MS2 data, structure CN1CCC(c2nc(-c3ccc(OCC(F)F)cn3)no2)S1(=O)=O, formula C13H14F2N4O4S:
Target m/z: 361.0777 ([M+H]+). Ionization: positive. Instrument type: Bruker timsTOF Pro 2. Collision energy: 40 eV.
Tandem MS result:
m/e | RelativeIntensity
--- | ---
70.066 | 23
98.061 | 44
135.044 | 71
158.042 | 153
200.064 | 999
254.075 | 148
